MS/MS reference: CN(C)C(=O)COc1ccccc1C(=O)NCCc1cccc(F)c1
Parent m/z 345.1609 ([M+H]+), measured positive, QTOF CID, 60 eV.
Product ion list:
| m/z | rel. int. | ion |
|---|---|---|
| 135.0450 | 100 |  |
| 86.0600 | 92 | C4H8NO+ |
| 103.0543 | 88 | C8H7+ |
| 123.0607 | 65 | C8H8F+ |
| 77.0387 | 59 | C6H5+ |
| 150.0919 | 16 |  |
| 121.0289 | 11 | C7H5O2+ |
| 92.0256 | 11 | C6H4O+ |
| 102.0459 | 4 | C8H6+ |
| 97.0458 | 4 | C6H6F+ |
| 105.0340 | 3 | C7H5O+ |
| 93.0339 | 3 | C6H5O+ |
